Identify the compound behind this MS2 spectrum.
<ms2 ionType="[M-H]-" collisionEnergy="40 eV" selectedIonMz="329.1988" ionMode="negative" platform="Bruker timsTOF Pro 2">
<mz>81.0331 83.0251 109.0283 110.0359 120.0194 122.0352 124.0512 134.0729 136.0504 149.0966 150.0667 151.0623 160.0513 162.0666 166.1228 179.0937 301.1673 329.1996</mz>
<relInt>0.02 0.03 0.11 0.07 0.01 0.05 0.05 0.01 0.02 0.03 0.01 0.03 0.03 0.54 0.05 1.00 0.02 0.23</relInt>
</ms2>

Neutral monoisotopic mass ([M-H]-): 329.1988 + 1.0073 = 330.2061 Da
Exam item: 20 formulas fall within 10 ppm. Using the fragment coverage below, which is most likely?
C11H26N10S -0.6 ppm, 99%
C18H26N4O2 +1.5 ppm, 100%
C16H25F3N4 +8.9 ppm, 99%
C14H22N10 +9.6 ppm, 100%
Fragment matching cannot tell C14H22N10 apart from C18H26N4O2; the correct formula is C18H26N4O2 (+1.5 ppm, RDBE 8).
Taking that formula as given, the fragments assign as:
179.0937 C8H11N4O-, loss of C10H14O
166.1228 C10H16NO-, loss of C8H9N3O
162.0666 C8H8N3O-, loss of C10H17NO
151.0623 C6H7N4O-, loss of C12H18O
124.0512 C5H6N3O-, loss of C13H19NO
122.0352 C5H4N3O-, loss of C13H21NO
110.0359 C4H4N3O-, loss of C14H21NO
The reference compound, C1(C(=O)NC2CCN(c3ncc[nH]c3=O)C2)C(C=C(C)C)C1(C)C, has the formula C18H26N4O2.
Mirror-image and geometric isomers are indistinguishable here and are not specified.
